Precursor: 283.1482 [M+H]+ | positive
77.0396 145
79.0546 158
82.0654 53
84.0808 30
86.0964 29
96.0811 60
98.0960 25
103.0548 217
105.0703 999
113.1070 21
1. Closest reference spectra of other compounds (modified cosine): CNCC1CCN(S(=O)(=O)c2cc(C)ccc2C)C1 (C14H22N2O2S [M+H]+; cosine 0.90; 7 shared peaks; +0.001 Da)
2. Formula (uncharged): C14H22N2O2S
3. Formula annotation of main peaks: 105.0703 C8H9+; 103.0548 C8H7+; 96.0811 C6H10N+; 79.0546 C6H7+; 77.0396 C6H5+
4. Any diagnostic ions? 77.0396 = phenyl
5. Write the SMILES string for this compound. CCc1ccccc1S(=O)(=O)N1CC(CN(C)C)C1
6. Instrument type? Bruker timsTOF Pro 2
7. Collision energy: 40 eV
8. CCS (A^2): 164.7
